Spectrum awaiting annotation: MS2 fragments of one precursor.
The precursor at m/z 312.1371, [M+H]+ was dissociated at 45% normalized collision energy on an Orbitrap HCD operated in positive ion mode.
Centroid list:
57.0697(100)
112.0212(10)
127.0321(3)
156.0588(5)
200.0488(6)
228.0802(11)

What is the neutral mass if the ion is [M+H]+? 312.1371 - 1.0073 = 311.1298 Da.
Even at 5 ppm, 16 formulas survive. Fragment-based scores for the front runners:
C9H22ClN7OS +1.0 ppm, 100%
C12H23F2N3S2 -1.0 ppm, 96%
C8H22N7O2PS +1.6 ppm, 100%
C14H21N3O3S -1.7 ppm, 100%
Parsimony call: C14H21N3O3S (-1.7 ppm, RDBE 6) beats C9H22ClN7OS, which covers the fragments equally but needs more heteroatom kinds.
Proposed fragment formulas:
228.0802 C9H14N3O2S+, loss of C5H8O
200.0488 C7H10N3O2S+, loss of C7H12O
156.0588 C6H10N3S+, loss of C8H12O3
112.0212 C5H6NS+, loss of C9H16N2O3
57.0697 C4H9+, loss of C10H13N3O3S; butyl cation
Likely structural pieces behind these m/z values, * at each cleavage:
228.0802 *Nc1nc2c(s1)CN(C(=O)OCC)CC2
200.0488 *Nc1nc2c(s1)CN(C(=O)O*)CC2
156.0588 *Nc1nc2c(s1)CN(*)CC2
57.0697 *C(C)(C)C
Answer: C14H21N3O3S, CCOC(=O)N1CCc2nc(NC(=O)C(C)(C)C)sc2C1
